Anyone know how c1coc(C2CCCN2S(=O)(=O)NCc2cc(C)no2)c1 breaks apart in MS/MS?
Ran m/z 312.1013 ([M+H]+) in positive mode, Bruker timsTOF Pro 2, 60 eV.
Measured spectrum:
77.0392 999 C6H5+
79.0551 106 C6H7+
81.0341 100 C5H5O+
81.0705 29 C6H9+
82.0294 33 C4H4NO+
84.0453 39 C4H6NO+
91.0547 551 C7H7+
93.0705 93 C7H9+
96.0447 110 C5H6NO+
103.0547 319 C8H7+
111.0556 33 C5H7N2O+
121.0652 93 C8H9O+
